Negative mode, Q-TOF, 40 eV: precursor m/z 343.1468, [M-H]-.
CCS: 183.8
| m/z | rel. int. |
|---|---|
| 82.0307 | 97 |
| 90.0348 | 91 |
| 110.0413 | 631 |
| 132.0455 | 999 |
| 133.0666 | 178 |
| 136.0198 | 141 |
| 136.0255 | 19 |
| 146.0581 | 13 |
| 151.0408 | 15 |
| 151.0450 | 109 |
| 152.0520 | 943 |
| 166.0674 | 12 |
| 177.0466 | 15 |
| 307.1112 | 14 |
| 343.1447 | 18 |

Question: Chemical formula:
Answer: C19H21FN2O3
Question: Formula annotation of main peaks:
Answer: 152.0520 C8H7FNO-; 151.0450 C8H6FNO-; 132.0455 C8H6NO-; 110.0413 C6H5FN-; 90.0348 C6H4N-
Question: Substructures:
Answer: amide; methoxy; benzene ring; aryl fluoride
Question: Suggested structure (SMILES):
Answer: COc1ccccc1C(C)(C)NC(=O)c1cc(NC(C)=O)ccc1F
Question: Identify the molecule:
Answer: 5-acetamido-2-fluoro-N-[2-(2-methoxyphenyl)propan-2-yl]benzamide
